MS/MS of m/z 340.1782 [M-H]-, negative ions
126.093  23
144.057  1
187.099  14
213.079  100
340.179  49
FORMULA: C18H23N5O2
FRAGMENTS: 213.079 C11H9N4O-; 187.099 C10H11N4-; 126.093 C7H12NO-
SMILES: c1ccc2nc(N3CC(NC(=O)C4CCCCN(C)C4=O)C3)[nH]c2c1
INSTRUMENT: Bruker timsTOF Pro 2
COLLISION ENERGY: 20 eV
CCS: 175.3
